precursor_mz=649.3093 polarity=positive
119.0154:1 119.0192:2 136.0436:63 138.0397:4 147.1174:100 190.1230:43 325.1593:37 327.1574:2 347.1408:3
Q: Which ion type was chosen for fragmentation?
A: [2M+H]+
Q: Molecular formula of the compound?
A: C16H24N2O3S
Q: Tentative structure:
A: Cc1cc(C)c(CCNC(=O)NCC2CS(=O)(=O)C2)c(C)c1
Q: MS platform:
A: Bruker timsTOF Pro 2
Q: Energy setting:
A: 40 eV
Q: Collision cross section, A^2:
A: 245.8
